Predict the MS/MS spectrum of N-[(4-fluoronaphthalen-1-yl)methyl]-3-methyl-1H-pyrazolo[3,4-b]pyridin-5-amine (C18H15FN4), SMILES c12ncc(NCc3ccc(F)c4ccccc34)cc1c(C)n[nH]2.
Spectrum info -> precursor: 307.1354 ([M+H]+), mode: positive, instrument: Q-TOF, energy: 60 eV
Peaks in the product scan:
|m/e|norm. int.|
|---:|---:|
|159.0609|70|
|148.0749|50|
|147.0669|10|
|139.0548|10|
|133.0453|38|
|121.0637|100|
|120.0559|73|
|107.0478|24|
|106.0401|12|
|105.0447|9|
|94.0526|24|
|93.0449|27|
|81.0442|4|
|80.0365|25|
|79.0285|4|
|67.0412|3|
